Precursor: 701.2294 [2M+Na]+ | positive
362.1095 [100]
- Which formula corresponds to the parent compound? C16H16F3N3O2
- Instrument: Bruker timsTOF Pro 2
- CE: 40 eV
- Collision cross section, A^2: 262.4
